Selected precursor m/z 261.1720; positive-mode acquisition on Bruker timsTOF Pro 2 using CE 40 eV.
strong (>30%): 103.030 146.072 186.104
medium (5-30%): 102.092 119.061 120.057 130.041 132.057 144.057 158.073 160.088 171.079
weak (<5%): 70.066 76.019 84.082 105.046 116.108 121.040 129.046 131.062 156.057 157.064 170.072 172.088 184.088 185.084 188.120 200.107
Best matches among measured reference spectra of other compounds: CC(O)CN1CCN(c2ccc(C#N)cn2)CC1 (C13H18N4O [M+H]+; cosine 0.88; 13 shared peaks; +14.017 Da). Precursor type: [M+H]+. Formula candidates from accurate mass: C12H25N2O2P (-2.5 ppm), C13H25ClN2O (-3.1 ppm), C14H20N4O (+3.9 ppm), C14H28S2 (+5.7 ppm), C13H24O5 (+9.0 ppm); 9 CHNOPSFCl formulas within 10 ppm. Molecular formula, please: C14H20N4O. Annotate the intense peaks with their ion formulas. 186.104 C11H12N3+, 160.088 C9H10N3+, 158.073 C9H8N3+, 146.072 C8H8N3+, 144.057 C8H6N3+, 120.057 C6H6N3+, 119.061 C7H7N2+, 103.030 C6H3N2+. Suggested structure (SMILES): COCCN1CCN(c2ccc(C#N)cn2)CC1C. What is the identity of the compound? 6-[4-(2-methoxyethyl)-3-methylpiperazin-1-yl]pyridine-3-carbonitrile.
